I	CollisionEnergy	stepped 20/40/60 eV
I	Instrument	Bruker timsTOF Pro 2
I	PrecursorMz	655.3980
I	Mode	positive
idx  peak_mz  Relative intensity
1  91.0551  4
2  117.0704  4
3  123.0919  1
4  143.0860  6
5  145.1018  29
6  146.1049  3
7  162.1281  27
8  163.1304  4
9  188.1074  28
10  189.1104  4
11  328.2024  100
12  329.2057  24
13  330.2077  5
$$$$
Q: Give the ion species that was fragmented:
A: [2M+H]+
Q: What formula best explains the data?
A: C19H25N3O2
Q: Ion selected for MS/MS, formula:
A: C38H51N6O4+
Q: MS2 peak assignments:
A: 328.2024 C19H26N3O2+, 188.1074 C12H14NO+, 162.1281 C11H16N+, 145.1018 C11H13+, 143.0860 C11H11+, 117.0704 C9H9+, 91.0551 C7H7+
Q: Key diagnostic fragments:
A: 91.0551 = benzyl/tropylium
Q: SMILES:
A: C(c1ccccc1)C1CCN(C(=O)NCCc2c(C)noc2C)C1
